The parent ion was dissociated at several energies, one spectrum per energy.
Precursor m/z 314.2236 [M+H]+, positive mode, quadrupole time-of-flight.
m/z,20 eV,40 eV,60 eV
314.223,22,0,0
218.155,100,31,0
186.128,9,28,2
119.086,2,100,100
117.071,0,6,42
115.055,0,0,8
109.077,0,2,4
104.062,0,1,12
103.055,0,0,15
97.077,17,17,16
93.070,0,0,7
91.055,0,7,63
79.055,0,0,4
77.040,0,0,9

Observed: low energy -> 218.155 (C14H20NO+) base peak; high energy -> 119.086 (C9H11+) base peak.
Assign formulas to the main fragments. 218.155 C14H20NO+; 186.128 C13H16N+; 119.086 C9H11+; 117.071 C9H9+; 104.062 C8H8+; 103.055 C8H7+; 97.077 C5H9N2+; 91.055 C7H7+. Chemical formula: C19H27N3O. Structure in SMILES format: COC1CC(c2nc(C)c(C)[nH]2)N(CCc2cccc(C)c2)C1. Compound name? 2-[(2S,4R)-4-methoxy-1-[2-(3-methylphenyl)ethyl]pyrrolidin-2-yl]-4,5-dimethyl-1H-imidazole.
